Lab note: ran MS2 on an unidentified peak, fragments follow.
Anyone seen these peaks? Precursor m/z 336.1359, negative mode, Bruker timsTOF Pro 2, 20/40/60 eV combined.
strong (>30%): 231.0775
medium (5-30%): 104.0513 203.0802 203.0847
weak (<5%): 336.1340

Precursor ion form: [M-H]-. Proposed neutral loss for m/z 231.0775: C7H7N. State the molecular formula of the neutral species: C19H19N3O3. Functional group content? amide; lactam; benzene ring; pyridine. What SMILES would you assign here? O=C(Nc1cnc2c(c1)COCC2)C1CC(=O)N(c2ccccc2)C1.
